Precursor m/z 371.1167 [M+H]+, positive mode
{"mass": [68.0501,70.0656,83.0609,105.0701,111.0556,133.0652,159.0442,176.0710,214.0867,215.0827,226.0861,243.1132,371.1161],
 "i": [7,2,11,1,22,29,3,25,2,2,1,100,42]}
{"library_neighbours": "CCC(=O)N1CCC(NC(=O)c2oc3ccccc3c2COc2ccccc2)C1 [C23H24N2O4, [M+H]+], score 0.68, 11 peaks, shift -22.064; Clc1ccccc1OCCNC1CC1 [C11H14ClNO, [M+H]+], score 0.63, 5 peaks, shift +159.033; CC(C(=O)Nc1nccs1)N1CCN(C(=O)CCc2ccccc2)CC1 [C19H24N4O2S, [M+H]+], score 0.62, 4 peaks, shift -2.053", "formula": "C20H19ClN2O3", "fragments": "243.1132 C14H15N2O2+, 176.0710 C10H10NO2+, 133.0652 C9H9O+", "smiles": "O=C(NC1CCNC1)c1oc2ccccc2c1COc1ccccc1Cl", "instrument": "Bruker timsTOF Pro 2", "collision_energy": "20 eV", "ccs": "188.3"}
